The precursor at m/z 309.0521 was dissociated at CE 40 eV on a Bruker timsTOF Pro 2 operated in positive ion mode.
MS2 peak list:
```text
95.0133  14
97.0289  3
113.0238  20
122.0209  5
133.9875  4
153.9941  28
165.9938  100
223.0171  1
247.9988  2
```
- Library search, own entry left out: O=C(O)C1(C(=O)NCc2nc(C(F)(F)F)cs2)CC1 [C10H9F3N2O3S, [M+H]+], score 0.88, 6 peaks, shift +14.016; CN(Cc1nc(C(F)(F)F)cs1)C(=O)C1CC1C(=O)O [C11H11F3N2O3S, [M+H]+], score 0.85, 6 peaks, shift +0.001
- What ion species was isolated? [M+H]+
- Elemental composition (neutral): C11H11F3N2O3S
- Major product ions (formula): 133.9875 C4H2F2NS+, 113.0238 C5H5O3+, 97.0289 C5H5O2+
- Substructures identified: carboxylic acid; amide; thiazole; trifluoromethyl
- Structural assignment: C(=O)(N(C)Cc1nc(C(F)(F)F)cs1)C1(C(=O)O)CC1
